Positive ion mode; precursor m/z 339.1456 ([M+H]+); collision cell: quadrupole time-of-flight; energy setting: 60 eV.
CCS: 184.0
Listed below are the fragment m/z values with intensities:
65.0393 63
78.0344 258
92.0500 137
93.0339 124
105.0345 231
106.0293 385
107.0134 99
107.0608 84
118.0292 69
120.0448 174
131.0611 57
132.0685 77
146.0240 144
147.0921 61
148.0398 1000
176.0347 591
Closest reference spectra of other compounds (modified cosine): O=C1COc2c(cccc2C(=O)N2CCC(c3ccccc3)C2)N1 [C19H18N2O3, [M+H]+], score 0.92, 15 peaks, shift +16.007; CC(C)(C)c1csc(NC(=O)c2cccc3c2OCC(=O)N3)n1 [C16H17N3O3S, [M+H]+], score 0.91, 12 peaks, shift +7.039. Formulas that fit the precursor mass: C18H18N4O3 (+1.3 ppm), C12H22F4O6 (+9.1 ppm), C16H25F3S2 (+9.9 ppm); 56 CHNOPSFCl formulas within 10 ppm. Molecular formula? C18H18N4O3. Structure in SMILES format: O=C1COc2c(cccc2C(=O)NC2CCN(c3ccccn3)C2)N1.
